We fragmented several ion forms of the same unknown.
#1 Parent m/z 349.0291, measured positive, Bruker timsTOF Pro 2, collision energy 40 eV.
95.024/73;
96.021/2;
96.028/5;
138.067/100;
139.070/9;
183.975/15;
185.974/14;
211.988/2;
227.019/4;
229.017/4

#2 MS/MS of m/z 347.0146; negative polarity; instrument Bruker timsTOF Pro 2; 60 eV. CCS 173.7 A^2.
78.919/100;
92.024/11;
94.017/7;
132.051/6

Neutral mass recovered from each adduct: 348.0218 from 349.0291 as [M+H]+, 348.0219 from 347.0146 as [M-H]-.
1. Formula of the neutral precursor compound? C14H13BrN4O2
2. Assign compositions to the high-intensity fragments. from the [M-H]- precursor, 94.017 C4H2N2O-, 92.024 C4H2N3-, 78.919 Br-
3. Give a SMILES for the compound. O=C1NCCN(C(=O)c2cn[nH]c2)C1c1ccccc1Br
